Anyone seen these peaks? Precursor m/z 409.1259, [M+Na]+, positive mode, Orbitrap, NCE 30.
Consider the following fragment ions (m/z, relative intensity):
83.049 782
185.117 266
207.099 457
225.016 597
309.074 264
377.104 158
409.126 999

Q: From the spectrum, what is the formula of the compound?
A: C21H22O7
Q: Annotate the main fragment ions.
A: 225.016 C11H6NaO4+, 207.099 C10H16NaO3+, 83.049 C5H7O+
Q: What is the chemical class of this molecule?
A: Furanocoumarins
Q: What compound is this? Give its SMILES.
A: CC=C(C)C(=O)OC(C)(C)C(O)COc1c2occc2cc2ccc(=O)oc12
